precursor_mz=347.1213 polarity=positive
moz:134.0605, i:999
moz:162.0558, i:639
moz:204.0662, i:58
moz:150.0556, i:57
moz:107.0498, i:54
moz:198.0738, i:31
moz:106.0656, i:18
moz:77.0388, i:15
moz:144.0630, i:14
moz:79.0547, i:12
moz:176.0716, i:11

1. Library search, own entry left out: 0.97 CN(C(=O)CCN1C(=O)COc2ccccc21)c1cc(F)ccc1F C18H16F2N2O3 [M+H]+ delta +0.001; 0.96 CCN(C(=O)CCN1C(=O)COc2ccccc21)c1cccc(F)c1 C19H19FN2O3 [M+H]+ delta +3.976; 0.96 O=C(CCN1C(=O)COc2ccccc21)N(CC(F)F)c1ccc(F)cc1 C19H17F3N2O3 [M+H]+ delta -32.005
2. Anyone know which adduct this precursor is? [M+H]+
3. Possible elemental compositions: C13H14N8O4 (+0.6 ppm), C20H20ClFO2 (+1.3 ppm), C18H16F2N2O3 (+3.2 ppm), C12H27ClN2O3S2 (-3.3 ppm); 90 CHNOPSFCl formulas within 10 ppm
4. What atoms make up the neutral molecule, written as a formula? C18H16F2N2O3
5. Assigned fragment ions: 204.0662 C11H10NO3+, 198.0738 C10H10F2NO+, 134.0605 C8H8NO+
6. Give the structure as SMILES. CN(C(=O)CCN1C(=O)COc2ccccc21)c1c(F)cccc1F
7. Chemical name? N-(2,6-difluorophenyl)-N-methyl-3-(3-oxo-3,4-dihydro-2H-1,4-benzoxazin-4-yl)propanamide
8. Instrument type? Bruker timsTOF Pro 2
9. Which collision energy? 40 eV
10. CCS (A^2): 174.8
